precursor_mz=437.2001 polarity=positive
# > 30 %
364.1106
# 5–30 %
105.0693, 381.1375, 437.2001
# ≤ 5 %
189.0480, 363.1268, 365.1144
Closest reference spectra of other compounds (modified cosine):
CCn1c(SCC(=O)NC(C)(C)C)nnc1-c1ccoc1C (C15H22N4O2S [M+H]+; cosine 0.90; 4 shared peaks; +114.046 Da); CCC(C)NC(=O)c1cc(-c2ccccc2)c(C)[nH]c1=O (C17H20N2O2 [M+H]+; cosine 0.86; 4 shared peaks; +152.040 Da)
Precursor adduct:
[M+H]+
Give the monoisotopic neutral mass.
436.1933
Which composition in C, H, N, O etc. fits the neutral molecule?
C24H28N4O2S
Assign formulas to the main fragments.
381.1375 C20H21N4O2S+; 364.1106 C20H18N3O2S+; 363.1268 C20H19N4OS+; 105.0693 C8H9+
So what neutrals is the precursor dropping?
C4H8 (butene) to 381.1375
Groups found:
amide; thioether; benzene ring; imidazole
Resolved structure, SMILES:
Cc1ccc(CNC(=O)c2ccc(-n3ccnc3SCC(=O)NC(C)(C)C)cc2)cc1
MS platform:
Orbitrap ID-X
Energy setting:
NCE 30%
